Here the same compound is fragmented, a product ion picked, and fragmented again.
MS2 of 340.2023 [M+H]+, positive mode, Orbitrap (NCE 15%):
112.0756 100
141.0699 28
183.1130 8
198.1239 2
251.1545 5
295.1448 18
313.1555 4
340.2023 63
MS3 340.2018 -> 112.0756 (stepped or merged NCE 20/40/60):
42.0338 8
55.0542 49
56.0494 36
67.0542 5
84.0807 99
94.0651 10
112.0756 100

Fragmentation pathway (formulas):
C20H26N3O2+ -(C14H16N2O)-> C6H10NO+
1. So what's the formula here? C20H25N3O2
2. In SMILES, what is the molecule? CN(C)C(=O)N1CCC(C(=O)NCc2cccc3ccccc23)CC1
